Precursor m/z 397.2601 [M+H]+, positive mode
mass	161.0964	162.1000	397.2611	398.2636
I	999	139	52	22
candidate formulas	C23H32N4O2 (+0.8 ppm), C18H35F3N4S (-1.6 ppm), C20H33FN4O3 (-2.1 ppm), C15H36N6O4S (+2.4 ppm), C23H37FO2S (+7.6 ppm); 43 CHNOPSFCl formulas within 10 ppm
formula	C23H32N4O2
precursor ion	C23H33N4O2+
smiles	Cc1nn(C)c(C)c1C1C(CNCc2ccc3c(c2)CC(C)(C)O3)CC(=O)N1C
instrument	Bruker timsTOF Pro 2
collision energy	20 eV
ccs	206.1
